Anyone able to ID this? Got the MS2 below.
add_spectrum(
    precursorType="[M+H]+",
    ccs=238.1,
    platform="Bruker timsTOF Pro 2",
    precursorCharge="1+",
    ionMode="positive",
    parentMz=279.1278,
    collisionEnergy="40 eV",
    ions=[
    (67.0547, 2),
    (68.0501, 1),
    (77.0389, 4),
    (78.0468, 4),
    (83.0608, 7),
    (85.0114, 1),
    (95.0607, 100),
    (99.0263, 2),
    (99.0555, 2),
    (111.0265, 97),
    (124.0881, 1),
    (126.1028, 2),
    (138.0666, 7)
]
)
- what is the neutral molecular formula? C13H18N4OS
- Structure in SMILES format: Cc1ccc(CNC(=O)N(C)Cc2cnn(C)c2)s1
